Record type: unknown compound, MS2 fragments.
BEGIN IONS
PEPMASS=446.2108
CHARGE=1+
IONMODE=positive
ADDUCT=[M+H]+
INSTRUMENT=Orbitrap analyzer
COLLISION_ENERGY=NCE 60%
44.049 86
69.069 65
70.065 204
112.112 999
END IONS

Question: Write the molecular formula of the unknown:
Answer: C23H31N3O4S
Question: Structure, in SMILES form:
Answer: COC(=O)c1sc2nc(C)c3c(c2c1NC(=O)CN1CCC(C)CC1)CC(C)(C)OC3
